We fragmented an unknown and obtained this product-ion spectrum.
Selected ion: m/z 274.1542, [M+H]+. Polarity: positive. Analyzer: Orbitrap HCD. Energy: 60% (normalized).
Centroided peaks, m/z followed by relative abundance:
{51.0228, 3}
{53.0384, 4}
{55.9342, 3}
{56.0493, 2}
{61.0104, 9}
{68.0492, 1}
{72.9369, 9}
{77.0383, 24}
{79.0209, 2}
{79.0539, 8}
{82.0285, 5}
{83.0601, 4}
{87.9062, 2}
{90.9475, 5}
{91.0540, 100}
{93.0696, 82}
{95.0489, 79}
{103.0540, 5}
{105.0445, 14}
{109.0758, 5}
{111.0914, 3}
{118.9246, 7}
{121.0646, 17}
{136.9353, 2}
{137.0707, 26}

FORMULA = C15H19N3O2
SMILES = CCc1nn(C)cc1C(=O)NCc1ccc(CO)cc1
